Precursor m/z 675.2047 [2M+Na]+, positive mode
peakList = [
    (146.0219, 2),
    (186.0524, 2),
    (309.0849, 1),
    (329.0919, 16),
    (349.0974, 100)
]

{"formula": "C15H16F2N2O4", "smiles": "COc1ccc(CNC(=O)NCc2ccco2)c(OC(F)F)c1", "instrument": "Bruker timsTOF Pro 2", "collision_energy": "40 eV", "ccs": "242.4"}
